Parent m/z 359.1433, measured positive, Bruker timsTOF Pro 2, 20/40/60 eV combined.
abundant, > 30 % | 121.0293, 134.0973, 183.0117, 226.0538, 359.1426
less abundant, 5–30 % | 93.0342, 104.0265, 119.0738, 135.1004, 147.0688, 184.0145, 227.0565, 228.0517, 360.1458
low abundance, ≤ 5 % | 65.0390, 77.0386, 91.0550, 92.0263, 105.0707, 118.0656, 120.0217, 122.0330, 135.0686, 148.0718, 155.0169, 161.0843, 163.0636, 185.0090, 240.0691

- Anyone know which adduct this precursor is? [M+H]+
- Candidate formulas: C16H20F6O2 (-2.0 ppm), C19H22N2O3S (+2.5 ppm), C11H27ClN6OS2 (-4.5 ppm); 89 CHNOPSFCl formulas within 10 ppm
- MolecularFormula: C19H22N2O3S
- Calculated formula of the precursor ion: C19H23N2O3S+
- Determine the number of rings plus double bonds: 10
- What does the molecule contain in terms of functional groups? amide; sulfone; tertiary amine; benzene ring; piperazine
- Annotation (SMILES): CN1CCN(C(=O)c2ccc(S(C)(=O)=O)cc2)C(c2ccccc2)C1
